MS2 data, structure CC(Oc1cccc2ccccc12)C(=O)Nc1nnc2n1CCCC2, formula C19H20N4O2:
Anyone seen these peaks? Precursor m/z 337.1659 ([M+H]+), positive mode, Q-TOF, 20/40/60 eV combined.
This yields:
ProductMz:
165.1048 138.0911 337.1666 139.0987 194.1173 137.0834 171.0818 123.0675
Relative:
100 98 80 79 49 27 11 8
